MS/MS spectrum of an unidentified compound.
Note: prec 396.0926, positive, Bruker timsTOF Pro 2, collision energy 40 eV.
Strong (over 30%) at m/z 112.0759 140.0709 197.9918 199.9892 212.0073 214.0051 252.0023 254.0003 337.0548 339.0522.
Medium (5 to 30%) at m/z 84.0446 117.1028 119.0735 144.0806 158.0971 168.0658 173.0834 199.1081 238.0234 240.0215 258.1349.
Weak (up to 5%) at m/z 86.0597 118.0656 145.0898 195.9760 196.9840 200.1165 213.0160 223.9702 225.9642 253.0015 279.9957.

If [M+H]+ is correct, the neutral compound is 396.0926 - 1.0073 = 395.0853 Da.
The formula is C17H22BrN3O3 (+2.2 ppm, RDBE 8).
How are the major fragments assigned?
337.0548 C15H18BrN2O2+, loss of C2H5NO
252.0023 C11H11BrNO+, loss of C6H12N2O2
238.0234 C11H13BrN+, loss of C6H10N2O3
212.0073 C9H11BrN+, loss of C8H12N2O3
197.9918 C8H9BrN+, loss of C9H14N2O3
173.0834 C11H11NO+, loss of C6H12BrN2O2
168.0658 C8H10NO3+, loss of C9H13BrN2
140.0709 C7H10NO2+, loss of C10H13BrN2O
112.0759 C6H10NO+, loss of C11H13BrN2O2
Fragmentation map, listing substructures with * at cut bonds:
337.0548 *CN(CC)C(=O)C1CC(=O)N(c2ccc(Br)c(C)c2)C1
252.0023 *C1CC(=O)N(c2ccc(Br)c(C)c2)C1
197.9918 *CN(*)c1ccc(Br)c(C)c1
173.0834 *c1ccc(N2CC(*)CC2=O)cc1C
Compound: CCN(CC(=O)NC)C(=O)C1CC(=O)N(c2ccc(Br)c(C)c2)C1; Formula: C17H22BrN3O3
